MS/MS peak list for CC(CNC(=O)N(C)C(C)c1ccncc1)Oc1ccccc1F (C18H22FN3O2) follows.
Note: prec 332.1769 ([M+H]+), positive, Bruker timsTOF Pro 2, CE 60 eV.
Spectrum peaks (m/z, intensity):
add_peak(79.042, 74) "C5H5N+"
add_peak(80.050, 999) "C5H6N+"
add_peak(94.066, 255) "C6H8N+"
add_peak(106.066, 374) "C7H8N+"
add_peak(108.080, 45) "C7H10N+"
add_peak(118.066, 47) "C8H8N+"
add_peak(121.076, 265) "C7H9N2+"
add_peak(135.092, 518)
CCS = 177.8
